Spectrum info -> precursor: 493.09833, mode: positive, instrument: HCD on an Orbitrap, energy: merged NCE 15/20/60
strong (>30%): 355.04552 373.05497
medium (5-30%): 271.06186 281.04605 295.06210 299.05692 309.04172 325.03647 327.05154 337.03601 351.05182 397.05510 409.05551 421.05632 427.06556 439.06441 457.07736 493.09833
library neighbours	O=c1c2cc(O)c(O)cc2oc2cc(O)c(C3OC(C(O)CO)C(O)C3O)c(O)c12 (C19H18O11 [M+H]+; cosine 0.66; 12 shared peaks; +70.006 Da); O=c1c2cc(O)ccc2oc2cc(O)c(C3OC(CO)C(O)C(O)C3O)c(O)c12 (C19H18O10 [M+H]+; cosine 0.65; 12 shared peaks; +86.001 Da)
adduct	[M+H]+
candidate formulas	C22H20O13 (+1.3 ppm), C22H19F2N2O7P (+2.6 ppm), C15H24Cl2F2N6O4S (-2.9 ppm), C13H18Cl2F4N10O2 (-3.4 ppm), C15H23ClF2N4O8S (+3.5 ppm); 265 CHNOPSFCl formulas within 5 ppm
formula	C22H20O13
precursor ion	C22H21O13+
fragments	355.04552 C18H11O8+; 337.03601 C18H9O7+; 325.03647 C17H9O7+
class	Benzenoids > Anthracenes
smiles	Cc1c(C(=O)O)c(O)cc2c1C(=O)c1c(O)c(C3OC(CO)C(O)C(O)C3O)c(O)c(O)c1C2=O
name	Carminic acid
